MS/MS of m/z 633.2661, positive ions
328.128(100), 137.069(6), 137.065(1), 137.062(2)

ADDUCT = [2M+Na]+
FORMULA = C15H19N3O4
PRECURSOR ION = C30H38N6NaO8+
FRAGMENTS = 328.128 C15H19N3NaO4+, 137.069 C5H10N2NaO+
SMILES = CCC(=O)Nc1ccc(O)c(C(=O)NC2CCCNC2=O)c1
INSTRUMENT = Bruker timsTOF Pro 2
COLLISION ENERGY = 40 eV
CCS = 233.3
